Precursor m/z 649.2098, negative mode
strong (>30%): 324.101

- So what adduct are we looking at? [2M-H]-
- Provide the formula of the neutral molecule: C16H20ClNO4
- Which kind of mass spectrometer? Bruker timsTOF Pro 2
- Energy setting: 20 eV
- Collision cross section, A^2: 242.3
